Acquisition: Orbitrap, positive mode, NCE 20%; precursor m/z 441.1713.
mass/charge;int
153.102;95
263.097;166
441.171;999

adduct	[M+Na]+
neutral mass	418.1816
formula	C21H24F2N4O3
rdbe	11
smiles	O=C(NCc1noc2c1CCCC2)NC1CCCN(Cc2ccc(F)cc2F)C1=O
